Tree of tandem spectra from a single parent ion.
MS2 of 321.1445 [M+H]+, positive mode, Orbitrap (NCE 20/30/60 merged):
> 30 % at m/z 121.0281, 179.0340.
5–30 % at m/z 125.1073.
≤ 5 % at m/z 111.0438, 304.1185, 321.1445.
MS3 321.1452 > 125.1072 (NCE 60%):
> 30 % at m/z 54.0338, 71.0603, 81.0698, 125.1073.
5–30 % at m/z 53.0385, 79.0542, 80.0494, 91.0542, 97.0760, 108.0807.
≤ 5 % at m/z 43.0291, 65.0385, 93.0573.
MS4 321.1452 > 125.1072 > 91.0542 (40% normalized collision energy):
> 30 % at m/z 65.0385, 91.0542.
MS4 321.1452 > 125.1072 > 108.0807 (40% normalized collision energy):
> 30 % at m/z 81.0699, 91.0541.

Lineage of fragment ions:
C16H21N2O5+ -(C9H8O5)-> C7H13N2+ -(H6N2)-> C7H7+
C16H21N2O5+ -(C9H8O5)-> C7H13N2+ -(H3N)-> C7H10N+
Formula: C16H20N2O5
Smiles: NC(=O)C1CCCC(NC(=O)c2ccc(OCC(=O)O)cc2)C1
